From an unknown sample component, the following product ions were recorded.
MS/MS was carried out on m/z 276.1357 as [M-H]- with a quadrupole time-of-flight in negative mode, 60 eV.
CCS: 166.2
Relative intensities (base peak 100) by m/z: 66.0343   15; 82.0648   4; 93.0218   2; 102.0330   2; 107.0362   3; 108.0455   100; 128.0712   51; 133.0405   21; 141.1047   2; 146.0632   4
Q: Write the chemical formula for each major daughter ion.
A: 133.0405 C7H5N2O-, 108.0455 C6H6NO-, 66.0343 C4H4N-
Q: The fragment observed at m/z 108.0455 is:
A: C6H6NO-
Q: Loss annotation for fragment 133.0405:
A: C7H13NO2
Q: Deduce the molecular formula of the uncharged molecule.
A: C14H19N3O3
Q: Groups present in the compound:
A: amide; pyridine; piperidine
Q: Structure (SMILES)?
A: CNC(=O)C1CCCCN1C(=O)c1ccc(C)[nH]c1=O
